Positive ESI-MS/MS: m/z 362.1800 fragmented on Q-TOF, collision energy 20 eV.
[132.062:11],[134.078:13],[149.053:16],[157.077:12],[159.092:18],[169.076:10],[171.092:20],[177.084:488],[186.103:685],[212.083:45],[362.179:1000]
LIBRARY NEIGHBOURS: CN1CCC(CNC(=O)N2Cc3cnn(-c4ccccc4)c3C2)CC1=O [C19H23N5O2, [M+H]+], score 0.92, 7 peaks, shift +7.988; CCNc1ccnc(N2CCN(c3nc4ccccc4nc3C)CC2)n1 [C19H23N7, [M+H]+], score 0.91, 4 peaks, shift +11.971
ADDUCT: [M+H]+
FORMULA: C18H21F2N5O
FRAGMENTS: 212.083 C12H10N3O+, 186.103 C11H12N3+, 177.084 C7H11F2N2O+
GROUPS: tertiary amine; urea; benzene ring; pyrrolidine; pyrazole
SMILES: C1c2cnn(-c3ccccc3)c2CN1C(=O)NC1CCN(CC(F)F)C1
